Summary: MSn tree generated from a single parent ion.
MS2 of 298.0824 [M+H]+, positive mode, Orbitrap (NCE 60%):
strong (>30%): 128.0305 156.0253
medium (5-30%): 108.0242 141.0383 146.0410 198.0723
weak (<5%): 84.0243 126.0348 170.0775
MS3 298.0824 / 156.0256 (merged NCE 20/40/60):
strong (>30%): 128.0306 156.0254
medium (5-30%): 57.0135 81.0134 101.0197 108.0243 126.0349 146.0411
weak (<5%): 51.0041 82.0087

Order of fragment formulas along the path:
C13H14F2N3OS+, minus C6H10N2S gives C7H4F2NO+
What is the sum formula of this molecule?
C13H13F2N3OS
Enter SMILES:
CCCNc1c(F)cc(C(=O)Nc2nccs2)cc1F
